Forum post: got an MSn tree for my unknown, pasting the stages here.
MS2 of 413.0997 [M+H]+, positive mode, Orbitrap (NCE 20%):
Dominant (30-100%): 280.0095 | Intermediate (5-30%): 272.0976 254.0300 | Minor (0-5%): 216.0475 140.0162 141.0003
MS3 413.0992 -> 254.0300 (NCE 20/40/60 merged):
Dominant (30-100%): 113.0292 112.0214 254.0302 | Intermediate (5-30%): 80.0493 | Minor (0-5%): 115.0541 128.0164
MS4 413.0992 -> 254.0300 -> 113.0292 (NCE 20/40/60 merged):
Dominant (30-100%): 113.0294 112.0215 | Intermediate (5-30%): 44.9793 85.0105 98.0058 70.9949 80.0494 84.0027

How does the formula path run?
C21H21N2O3S2+ -(C10H9NO)-> C11H12NO2S2+ -(C6H5O2S)-> C5H7NS+
FORMULA: C21H20N2O3S2
SMILES: CN(c1ccsc1C(=O)Nc1ccc2c(c1)CCC2)S(=O)(=O)c1ccccc1
